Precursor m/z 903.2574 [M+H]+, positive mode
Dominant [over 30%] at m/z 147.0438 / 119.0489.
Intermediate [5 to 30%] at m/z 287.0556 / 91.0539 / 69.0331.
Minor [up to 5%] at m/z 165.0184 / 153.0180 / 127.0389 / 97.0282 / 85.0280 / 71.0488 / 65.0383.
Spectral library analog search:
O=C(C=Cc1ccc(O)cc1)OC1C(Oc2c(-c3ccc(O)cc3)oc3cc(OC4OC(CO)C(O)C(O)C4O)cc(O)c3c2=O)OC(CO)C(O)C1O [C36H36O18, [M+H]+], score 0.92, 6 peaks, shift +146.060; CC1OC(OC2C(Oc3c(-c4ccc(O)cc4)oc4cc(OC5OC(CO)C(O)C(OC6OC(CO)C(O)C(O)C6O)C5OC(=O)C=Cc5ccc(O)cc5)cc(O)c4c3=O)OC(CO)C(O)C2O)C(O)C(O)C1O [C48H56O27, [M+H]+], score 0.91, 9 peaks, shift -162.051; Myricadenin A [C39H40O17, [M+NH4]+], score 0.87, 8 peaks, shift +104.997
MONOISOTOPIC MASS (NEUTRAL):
902.2481
Chemical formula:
C42H46O22
Best-matching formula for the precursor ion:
C42H47O22+
Which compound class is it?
Phenylpropanoids and polyketides > Flavonoids > Flavonoid glycosides
Contained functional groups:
ester; phenol; alcohol; glycoside; benzene ring
Structure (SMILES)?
CC1OC(OC2C(Oc3c(-c4ccc(O)cc4)oc4cc(OC5OC(CO)C(O)C(O)C5OC(=O)C=Cc5ccc(O)cc5)cc(O)c4c3=O)OC(CO)C(O)C2O)C(O)C(O)C1O
Instrument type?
Orbitrap ID-X
Collision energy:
60% (normalized)
